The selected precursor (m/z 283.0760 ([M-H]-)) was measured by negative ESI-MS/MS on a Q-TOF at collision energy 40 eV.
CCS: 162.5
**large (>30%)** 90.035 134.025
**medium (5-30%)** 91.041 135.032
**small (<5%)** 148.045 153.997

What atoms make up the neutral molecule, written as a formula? C12H16N2O4S
What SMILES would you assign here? c1c(NS(=O)(=O)N2CCCCC2)cccc1C(=O)O
Any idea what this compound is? 3-[(piperidine-1-sulfonyl)amino]benzoic acid
